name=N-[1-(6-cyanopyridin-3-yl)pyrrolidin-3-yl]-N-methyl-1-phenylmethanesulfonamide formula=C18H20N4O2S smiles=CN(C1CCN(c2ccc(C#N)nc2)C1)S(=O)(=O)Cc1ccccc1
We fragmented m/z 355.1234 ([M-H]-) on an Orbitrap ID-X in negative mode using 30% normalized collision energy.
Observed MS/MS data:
mz=201.1137 | intensity=22
mz=184.0428 | intensity=100
mz=160.1122 | intensity=4
mz=155.0163 | intensity=3
mz=118.0404 | intensity=5
mz=92.9884 | intensity=12
mz=70.0656 | intensity=4
mz=64.9698 | intensity=3
mz=63.9619 | intensity=14
